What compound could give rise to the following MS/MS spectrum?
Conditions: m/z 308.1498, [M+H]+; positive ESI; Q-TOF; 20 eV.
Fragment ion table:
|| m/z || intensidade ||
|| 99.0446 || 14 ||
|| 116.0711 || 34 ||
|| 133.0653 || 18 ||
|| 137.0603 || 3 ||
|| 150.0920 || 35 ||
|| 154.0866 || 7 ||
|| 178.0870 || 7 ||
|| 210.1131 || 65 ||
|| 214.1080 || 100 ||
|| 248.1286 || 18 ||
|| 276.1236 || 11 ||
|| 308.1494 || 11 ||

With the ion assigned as [M+H]+, the free molecule has mass 308.1498 - 1.0073 = 307.1425.
A 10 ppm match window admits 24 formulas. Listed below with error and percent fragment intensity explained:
C16H21NO5 +1.8 ppm, 100%
C14H23F2NO2S +2.5 ppm, 92%
C10H22N5O4P +5.2 ppm, 92%
C9H18FN7O4 +6.8 ppm, 94%
The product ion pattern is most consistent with C16H21NO5 (mass error +1.8 ppm, RDBE 7).
Diagnostic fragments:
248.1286 C14H18NO3+, loss of C2H4O2
214.1080 C10H16NO4+, loss of C6H6O
210.1131 C11H16NO3+, loss of C5H6O2
150.0920 C9H12NO+, loss of C7H10O4
133.0653 C9H9O+, loss of C7H13NO4
116.0711 C5H10NO2+, loss of C11H12O3
99.0446 C5H7O2+, loss of C11H15NO3
Explained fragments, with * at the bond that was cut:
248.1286 *C(C)(COc1ccccc1)NC(=O)C1CCOC1
214.1080 *CC(C)(NC(=O)C1CCOC1)C(=O)OC
210.1131 *NC(C)(COc1ccccc1)C(=O)OC
150.0920 *NC(*)(C)COc1ccccc1
Answer: C16H21NO5, COC(=O)C(C)(COc1ccccc1)NC(=O)C1CCOC1
